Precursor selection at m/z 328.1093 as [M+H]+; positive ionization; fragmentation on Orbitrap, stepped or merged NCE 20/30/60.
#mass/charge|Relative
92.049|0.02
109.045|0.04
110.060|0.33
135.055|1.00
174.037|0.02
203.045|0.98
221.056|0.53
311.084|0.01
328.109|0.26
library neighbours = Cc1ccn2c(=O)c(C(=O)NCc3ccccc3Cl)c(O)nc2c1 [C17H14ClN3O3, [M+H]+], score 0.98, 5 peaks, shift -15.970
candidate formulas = C17H14FN3O3 (+0.3 ppm), C11H19ClF5NO2 (-1.3 ppm), C11H20Cl2FN5O (-2.7 ppm); 31 CHNOPSFCl formulas within 5 ppm
formula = C17H14FN3O3
fragments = 203.045 C10H7N2O3+, 135.055 C7H7N2O+, 109.045 C7H6F+
smiles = Cc1cccn2c(=O)c(C(=O)NCc3ccc(F)cc3)c(O)nc12
